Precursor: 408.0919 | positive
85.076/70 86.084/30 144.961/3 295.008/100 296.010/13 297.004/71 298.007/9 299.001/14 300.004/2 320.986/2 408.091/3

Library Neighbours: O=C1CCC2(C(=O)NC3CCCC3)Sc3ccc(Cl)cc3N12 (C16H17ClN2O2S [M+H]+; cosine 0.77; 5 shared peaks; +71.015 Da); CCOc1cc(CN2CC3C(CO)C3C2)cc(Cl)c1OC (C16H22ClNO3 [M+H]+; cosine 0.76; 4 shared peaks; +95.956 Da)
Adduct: [M+H]+
Formula: C16H23Cl2N3O3S
Groups: sulfonamide, urea, benzene ring, piperazine, aryl chloride
Name: 4-(2,5-dichlorobenzenesulfonyl)-N-(pentan-3-yl)piperazine-1-carboxamide
Smiles: CCC(CC)NC(=O)N1CCN(S(=O)(=O)c2cc(Cl)ccc2Cl)CC1
Instrument: Bruker timsTOF Pro 2
Collision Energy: 20/40/60 eV combined
Ccs: 189.9
